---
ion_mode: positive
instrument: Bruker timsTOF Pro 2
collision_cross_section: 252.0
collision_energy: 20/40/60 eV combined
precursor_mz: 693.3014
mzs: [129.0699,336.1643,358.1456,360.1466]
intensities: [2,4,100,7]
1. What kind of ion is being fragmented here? [2M+Na]+
2. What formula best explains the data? C18H25NO3S
3. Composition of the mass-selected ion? C36H50N2NaO6S2+
4. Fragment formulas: 358.1456 C18H25NNaO3S+
5. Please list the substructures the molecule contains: amide, sulfone, benzene ring
6. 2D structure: CC1CN(C(=O)CC2CCc3ccccc3C2)CCS(=O)(=O)C1
7. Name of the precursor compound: 6-methyl-4-[2-(1,2,3,4-tetrahydronaphthalen-2-yl)acetyl]-1lambda6,4-thiazepane-1,1-dione
